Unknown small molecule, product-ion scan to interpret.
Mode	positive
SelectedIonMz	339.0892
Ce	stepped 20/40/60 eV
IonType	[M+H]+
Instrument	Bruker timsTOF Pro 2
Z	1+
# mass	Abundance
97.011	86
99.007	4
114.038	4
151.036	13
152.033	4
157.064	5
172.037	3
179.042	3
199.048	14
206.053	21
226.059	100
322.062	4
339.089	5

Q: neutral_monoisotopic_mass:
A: 338.0813
Q: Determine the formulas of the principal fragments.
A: 226.059 C10H7F3N3+; 206.053 C10H6F2N3+; 157.064 C9H7N3+; 114.038 C5H8NS+; 97.011 C5H5S+
Q: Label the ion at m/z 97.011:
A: C5H5S+
Q: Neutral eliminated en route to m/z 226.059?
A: C5H7NS
Q: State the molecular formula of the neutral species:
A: C15H13F3N4S
Q: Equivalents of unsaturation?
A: 10
Q: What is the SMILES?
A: FC(F)(F)c1cccc(C(NCc2ccsc2)c2nnc[nH]2)c1
